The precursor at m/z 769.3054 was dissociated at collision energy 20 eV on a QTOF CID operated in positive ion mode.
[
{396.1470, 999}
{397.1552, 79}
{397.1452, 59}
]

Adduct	[2M+Na]+
Formula	C18H23N5O2S
Rdbe	10
